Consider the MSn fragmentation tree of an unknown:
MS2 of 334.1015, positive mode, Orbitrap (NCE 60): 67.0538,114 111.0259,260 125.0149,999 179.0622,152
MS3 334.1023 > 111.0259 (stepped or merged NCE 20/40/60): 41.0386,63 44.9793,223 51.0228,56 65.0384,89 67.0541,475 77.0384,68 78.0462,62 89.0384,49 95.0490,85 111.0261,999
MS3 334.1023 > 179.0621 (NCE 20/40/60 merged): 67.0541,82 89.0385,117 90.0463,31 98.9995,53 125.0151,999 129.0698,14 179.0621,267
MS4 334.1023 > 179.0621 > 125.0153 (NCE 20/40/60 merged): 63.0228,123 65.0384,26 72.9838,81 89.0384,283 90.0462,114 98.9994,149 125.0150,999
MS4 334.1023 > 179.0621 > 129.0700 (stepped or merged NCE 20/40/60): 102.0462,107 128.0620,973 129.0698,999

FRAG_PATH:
C18H21ClNOS+ -(C12H14ClNO)-> C6H7S+
C18H21ClNOS+ -(C7H9NOS)-> C11H12Cl+ -(C4H6)-> C7H6Cl+
C18H21ClNOS+ -(C7H9NOS)-> C11H12Cl+ -(CH3Cl)-> C10H9+
Adduct: [M+H]+
Formula: C18H20ClNOS
Smiles: O=C(NCCc1ccsc1)C1(c2ccc(Cl)cc2)CCCC1
